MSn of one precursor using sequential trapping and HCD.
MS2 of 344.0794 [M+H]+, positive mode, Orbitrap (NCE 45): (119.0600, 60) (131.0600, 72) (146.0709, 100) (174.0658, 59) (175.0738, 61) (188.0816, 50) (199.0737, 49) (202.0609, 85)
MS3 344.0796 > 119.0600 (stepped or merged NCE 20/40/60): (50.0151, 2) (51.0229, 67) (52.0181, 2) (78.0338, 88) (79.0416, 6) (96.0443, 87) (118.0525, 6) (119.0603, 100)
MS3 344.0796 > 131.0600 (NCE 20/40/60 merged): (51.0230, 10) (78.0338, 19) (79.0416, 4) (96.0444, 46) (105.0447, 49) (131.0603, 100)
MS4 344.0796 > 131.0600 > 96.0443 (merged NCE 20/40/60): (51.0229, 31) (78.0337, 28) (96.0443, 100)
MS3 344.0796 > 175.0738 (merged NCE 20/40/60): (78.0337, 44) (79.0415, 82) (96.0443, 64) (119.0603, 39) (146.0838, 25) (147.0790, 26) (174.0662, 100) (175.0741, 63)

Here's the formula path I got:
C17H15ClN3O3+ -(C10H8ClNO3)-> C7H7N2+
C17H15ClN3O3+ -(C9H8ClNO3)-> C8H7N2+
C17H15ClN3O3+ -(C8H6ClO2)-> C9H9N3O+
formula: C17H14ClN3O3
smiles: Cc1nc2ccccn2c(=O)c1NC(=O)COc1ccc(Cl)cc1
